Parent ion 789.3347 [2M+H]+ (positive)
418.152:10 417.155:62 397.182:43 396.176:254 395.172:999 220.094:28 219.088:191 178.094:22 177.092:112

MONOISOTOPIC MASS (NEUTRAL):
394.1641
MolecularFormula:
C21H22N4O4
Which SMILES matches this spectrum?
CCC(NC(=O)CCc1nc(-c2ccccn2)no1)c1ccc2c(c1)OCCO2
Assigned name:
N-[1-(2,3-dihydro-1,4-benzodioxin-6-yl)propyl]-3-[3-(pyridin-2-yl)-1,2,4-oxadiazol-5-yl]propanamide
Which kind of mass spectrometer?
Bruker timsTOF Pro 2
Energy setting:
20 eV
CCS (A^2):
263.9
